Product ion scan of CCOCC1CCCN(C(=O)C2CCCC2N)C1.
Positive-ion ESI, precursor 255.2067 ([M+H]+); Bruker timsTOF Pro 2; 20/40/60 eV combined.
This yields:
BIG PEAKS [over 30%]: 144.1390 [C8H18NO+]; 255.2073 [C14H27N2O2+]
MID-SIZE PEAKS [5 to 30%]: 98.0971 [C6H12N+]; 238.1811 [C14H24NO2+]; 112.0763 [C6H10NO+]; 84.0816 [C5H10N+]
SMALL PEAKS [up to 5%]: 67.0552 [C5H7+]; 69.0708 [C5H9+]; 237.1966 [C14H25N2O+]; 95.0498 [C6H7O+]
